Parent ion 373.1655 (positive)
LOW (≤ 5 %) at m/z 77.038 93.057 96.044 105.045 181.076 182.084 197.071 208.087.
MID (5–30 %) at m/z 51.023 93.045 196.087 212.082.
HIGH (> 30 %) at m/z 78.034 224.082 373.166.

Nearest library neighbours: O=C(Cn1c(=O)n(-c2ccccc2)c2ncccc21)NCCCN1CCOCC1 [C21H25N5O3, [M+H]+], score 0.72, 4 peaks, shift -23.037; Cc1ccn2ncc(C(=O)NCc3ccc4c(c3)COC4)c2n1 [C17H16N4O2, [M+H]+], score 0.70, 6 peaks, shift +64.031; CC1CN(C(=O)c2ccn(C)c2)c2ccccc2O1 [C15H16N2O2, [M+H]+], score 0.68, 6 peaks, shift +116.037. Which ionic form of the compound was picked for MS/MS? [M+H]+. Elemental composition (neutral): C22H20N4O2. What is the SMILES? Cc1cccc(NC(=O)Cn2c(=O)n(-c3ccccc3)c3ncccc32)c1C. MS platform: Orbitrap ID-X, MSn scans merged into one pseudo-MS2. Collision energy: NCE 20/40/45/60 merged.
